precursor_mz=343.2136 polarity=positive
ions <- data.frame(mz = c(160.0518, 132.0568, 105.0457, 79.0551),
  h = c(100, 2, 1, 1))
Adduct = [M+H]+
Neutral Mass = 342.2056
Candidate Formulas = C19H26N4O2 (+2.2 ppm), C9H27FN10OS (-3.2 ppm), C19H34OS2 (+3.6 ppm), C13H31ClN4O4 (+8.6 ppm); 33 CHNOPSFCl formulas within 10 ppm
Formula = C19H26N4O2
Precursor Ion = C19H27N4O2+
Smiles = CCOC1CC(N(C)C(=O)c2cnn3ccc(C)nc23)C12CCCC2
Instrument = Bruker timsTOF Pro 2
Collision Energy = 40 eV
Ccs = 184.1
